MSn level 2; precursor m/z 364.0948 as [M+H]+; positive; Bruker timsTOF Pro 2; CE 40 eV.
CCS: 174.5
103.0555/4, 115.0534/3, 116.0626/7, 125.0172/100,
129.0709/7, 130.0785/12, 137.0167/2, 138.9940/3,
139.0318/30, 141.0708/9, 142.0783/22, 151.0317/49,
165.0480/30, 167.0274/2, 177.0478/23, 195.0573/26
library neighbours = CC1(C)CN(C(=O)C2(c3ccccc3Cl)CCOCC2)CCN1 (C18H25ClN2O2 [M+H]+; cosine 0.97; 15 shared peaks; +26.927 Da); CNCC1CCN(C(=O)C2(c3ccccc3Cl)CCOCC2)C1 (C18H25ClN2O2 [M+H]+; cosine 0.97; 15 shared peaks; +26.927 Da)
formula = C18H18ClNO5
smiles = O=C(O)c1ccc(CNC(=O)C2(c3ccccc3Cl)CCOCC2)o1
name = 5-({[4-(2-chlorophenyl)oxan-4-yl]formamido}methyl)furan-2-carboxylic acid
